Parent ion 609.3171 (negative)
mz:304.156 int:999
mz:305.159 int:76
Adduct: [2M-H]-
Monoisotopic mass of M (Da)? 305.1627
Which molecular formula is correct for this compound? C17H23NO4
Which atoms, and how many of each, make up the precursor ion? C34H45N2O8-
Annotate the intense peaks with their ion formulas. 304.156 C17H22NO4-
Instrument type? Bruker timsTOF Pro 2
CE: 20 eV
CCS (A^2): 241.9
